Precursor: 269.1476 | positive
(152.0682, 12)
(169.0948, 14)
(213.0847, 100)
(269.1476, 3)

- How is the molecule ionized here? [M+H]+
- Neutral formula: C11H19F3N2O2
- Which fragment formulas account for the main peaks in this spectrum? 213.0847 C7H12F3N2O2+; 169.0948 C6H12F3N2+; 152.0682 C6H9F3N+
- Candidate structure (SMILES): CC(C)(C)OC(=O)NC1CNCC(C(F)(F)F)C1
- Instrument: Orbitrap ID-X
- Collision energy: 15% (normalized)
